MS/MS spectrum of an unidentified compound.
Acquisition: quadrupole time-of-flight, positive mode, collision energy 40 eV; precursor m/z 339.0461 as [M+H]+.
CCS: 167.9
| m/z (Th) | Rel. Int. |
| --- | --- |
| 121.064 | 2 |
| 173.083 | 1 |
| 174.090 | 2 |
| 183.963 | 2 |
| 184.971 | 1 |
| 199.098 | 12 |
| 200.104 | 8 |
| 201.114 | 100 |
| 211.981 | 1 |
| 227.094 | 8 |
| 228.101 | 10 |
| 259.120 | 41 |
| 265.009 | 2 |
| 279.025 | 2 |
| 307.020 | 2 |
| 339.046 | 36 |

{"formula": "C13H15BrN4O2", "smiles": "COC(=O)C1CCc2nnc(-c3cc(Br)cn3C)n2C1"}
